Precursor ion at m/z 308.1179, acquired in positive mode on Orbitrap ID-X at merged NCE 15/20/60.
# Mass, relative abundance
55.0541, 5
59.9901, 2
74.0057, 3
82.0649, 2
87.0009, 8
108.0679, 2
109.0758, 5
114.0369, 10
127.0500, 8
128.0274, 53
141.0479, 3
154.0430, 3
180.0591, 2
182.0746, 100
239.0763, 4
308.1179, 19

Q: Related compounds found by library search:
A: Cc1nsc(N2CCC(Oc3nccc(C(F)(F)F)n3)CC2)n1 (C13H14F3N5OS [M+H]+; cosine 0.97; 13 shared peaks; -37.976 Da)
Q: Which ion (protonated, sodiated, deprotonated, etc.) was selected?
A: [M+H]+
Q: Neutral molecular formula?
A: C13H17N5O2S
Q: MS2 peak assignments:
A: 182.0746 C8H12N3S+, 128.0274 C4H6N3S+, 127.0500 C5H7N2O2+, 87.0009 C2H3N2S+, 55.0541 C4H7+
Q: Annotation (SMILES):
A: C1CN(c2nc(C)ns2)CCC1Oc1ncc(OC)cn1
Q: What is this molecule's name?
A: 5-methoxy-2-{[1-(3-methyl-1,2,4-thiadiazol-5-yl)piperidin-4-yl]oxy}pyrimidine
